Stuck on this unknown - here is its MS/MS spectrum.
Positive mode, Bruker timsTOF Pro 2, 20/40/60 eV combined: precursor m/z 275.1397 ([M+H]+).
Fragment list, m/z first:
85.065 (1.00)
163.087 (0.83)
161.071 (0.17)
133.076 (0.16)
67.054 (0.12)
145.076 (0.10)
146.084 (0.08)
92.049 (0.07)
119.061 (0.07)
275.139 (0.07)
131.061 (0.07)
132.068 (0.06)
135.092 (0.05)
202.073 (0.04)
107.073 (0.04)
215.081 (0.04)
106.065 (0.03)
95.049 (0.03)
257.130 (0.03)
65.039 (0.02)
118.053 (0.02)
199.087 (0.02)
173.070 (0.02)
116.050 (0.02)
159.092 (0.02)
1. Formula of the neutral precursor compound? C15H18N2O3
2. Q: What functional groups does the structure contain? amide, lactam, benzene ring
3. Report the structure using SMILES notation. CC1CCC(C(=O)N2CC(=O)N(C)c3ccccc32)O1
